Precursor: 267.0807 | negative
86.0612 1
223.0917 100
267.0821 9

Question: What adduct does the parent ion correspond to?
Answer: [M-H]-
Question: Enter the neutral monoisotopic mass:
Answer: 268.0882
Question: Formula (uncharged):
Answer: C12H16N2O3S
Question: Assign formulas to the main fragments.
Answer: 223.0917 C11H15N2OS-
Question: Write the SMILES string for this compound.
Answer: CC1(C)C(=O)NCCN1Cc1ccsc1C(=O)O
Question: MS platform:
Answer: Orbitrap ID-X
Question: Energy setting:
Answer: NCE 15%
